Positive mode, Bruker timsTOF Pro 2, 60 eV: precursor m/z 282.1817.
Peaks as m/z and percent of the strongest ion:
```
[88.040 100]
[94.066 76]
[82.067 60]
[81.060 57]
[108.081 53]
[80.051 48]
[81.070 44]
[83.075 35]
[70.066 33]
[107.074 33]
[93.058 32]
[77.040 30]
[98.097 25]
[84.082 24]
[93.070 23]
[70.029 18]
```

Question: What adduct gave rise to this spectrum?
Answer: [M+H]+
Question: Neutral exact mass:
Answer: 281.1739
Question: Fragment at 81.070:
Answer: C6H9+
Question: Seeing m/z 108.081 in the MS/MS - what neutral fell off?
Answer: C7H14N2O3
Question: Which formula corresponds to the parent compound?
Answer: C14H23N3O3
Question: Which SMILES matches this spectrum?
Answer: CCc1noc(C)c1NC(=O)N1CCOC(C)(CC)C1
